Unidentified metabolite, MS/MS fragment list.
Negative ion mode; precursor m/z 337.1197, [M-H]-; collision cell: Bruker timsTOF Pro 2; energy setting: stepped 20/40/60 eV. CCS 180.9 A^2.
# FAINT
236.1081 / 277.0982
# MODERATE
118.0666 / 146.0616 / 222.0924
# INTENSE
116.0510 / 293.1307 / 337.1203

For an [M-H]- ion, the uncharged species has mass 337.1197 + 1.0073 = 338.1270 Da.
We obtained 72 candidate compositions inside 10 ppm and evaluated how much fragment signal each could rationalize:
C10H20FN6O4P +0.6 ppm, 99%
C19H18N2O4 +0.9 ppm, 100%
C9H16F2N8O4 +2.1 ppm, 100%
Tied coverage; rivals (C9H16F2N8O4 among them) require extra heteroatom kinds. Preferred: C19H18N2O4, +0.9 ppm, RDBE 12.
How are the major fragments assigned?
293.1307 C18H17N2O2-, loss of carbon dioxide (CO2)
222.0924 C15H12NO-, loss of C4H5NO3
146.0616 C9H8NO-, loss of C10H9NO3
118.0666 C8H8N-, loss of C11H9NO4
116.0510 C8H6N-, loss of C11H11NO4
Portions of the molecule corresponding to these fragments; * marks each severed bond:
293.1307 *c1ccc2c(c1)CCN2C(=O)c1ccc(CNC(C)=O)cc1
222.0924 *c1ccc(C(=O)N2CCc3cc(*)ccc32)cc1
146.0616 *c1ccc(CNC(C)=O)cc1
118.0666 *c1ccc2c(c1)CCN2*
Conclusion: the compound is CC(=O)NCc1ccc(C(=O)N2CCc3cc(C(=O)O)ccc32)cc1, formula C19H18N2O4.
